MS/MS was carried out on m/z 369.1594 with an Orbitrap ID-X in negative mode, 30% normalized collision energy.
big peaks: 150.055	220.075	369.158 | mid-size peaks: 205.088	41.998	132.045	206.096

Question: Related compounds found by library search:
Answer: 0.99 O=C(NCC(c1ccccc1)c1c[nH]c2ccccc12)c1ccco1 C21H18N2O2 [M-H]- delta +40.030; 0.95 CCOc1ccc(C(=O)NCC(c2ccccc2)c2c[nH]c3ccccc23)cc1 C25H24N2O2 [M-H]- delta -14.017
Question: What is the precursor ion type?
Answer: [M-H]-
Question: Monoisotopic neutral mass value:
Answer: 370.1681
Question: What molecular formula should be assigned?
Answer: C24H22N2O2
Question: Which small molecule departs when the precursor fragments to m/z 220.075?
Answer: C9H11NO
Question: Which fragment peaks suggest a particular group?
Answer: 41.998 = cyanate
Question: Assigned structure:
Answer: COc1cccc(C(=O)NCC(c2ccccc2)c2c[nH]c3ccccc23)c1
